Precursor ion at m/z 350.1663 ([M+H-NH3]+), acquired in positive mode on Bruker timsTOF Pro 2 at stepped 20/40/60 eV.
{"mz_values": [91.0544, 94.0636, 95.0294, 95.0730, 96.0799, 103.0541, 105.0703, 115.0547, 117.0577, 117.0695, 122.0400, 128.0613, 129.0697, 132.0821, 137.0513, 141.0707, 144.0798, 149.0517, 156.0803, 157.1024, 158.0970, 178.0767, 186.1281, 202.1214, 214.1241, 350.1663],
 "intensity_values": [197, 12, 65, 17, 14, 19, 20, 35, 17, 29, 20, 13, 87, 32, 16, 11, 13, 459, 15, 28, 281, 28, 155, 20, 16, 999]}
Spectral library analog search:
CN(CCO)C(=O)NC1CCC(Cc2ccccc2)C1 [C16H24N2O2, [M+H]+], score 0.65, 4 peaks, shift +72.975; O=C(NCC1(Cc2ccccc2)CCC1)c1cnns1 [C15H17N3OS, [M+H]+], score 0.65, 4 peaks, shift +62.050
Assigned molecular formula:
C21H23FN4O
Q: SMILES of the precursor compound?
n1c(-c2ccc(F)cc2)noc1CN1CCC(CN)(c2ccccc2)CC1
